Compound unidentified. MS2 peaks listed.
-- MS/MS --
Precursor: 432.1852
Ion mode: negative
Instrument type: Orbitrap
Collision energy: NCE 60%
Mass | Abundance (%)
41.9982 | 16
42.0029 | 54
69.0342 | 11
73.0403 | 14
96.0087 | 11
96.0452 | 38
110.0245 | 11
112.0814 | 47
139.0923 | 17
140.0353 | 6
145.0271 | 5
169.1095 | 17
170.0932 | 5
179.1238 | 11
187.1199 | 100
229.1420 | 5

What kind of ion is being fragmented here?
[M-H]-
m/z 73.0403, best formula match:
C2H5N2O-
What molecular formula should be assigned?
C15H27N7O8
Hydrogen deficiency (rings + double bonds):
6
Structural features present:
carboxylic acid; amide; alcohol; primary amine; guanidine
SMILES:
O=C(CNC(=O)C(N)CCCN=C(N)N)NC(CC(=O)O)C(=O)NC(CO)C(=O)O
Name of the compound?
Arg-gly-asp-ser
